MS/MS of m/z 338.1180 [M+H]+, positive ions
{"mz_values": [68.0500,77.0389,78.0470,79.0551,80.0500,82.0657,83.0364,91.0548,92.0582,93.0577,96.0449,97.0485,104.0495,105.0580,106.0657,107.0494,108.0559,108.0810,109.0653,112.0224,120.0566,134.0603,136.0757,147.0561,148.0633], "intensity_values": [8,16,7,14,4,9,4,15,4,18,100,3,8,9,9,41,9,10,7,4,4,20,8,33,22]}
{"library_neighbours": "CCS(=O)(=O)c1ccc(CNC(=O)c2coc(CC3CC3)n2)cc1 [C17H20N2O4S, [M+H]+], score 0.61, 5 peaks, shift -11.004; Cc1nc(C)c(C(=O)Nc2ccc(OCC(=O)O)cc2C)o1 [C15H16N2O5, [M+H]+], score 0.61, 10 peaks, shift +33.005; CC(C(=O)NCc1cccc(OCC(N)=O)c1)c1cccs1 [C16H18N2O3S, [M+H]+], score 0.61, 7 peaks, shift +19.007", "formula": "C15H19N3O4S", "name": "2-{[3-(2-methoxy-4-methylphenyl)-1,2,4-oxadiazol-5-yl]methyl}-1lambda6-thiomorpholine-1,1-dione", "smiles": "COc1cc(C)ccc1-c1noc(CC2CNCCS2(=O)=O)n1", "instrument": "Bruker timsTOF Pro 2", "collision_energy": "60 eV"}
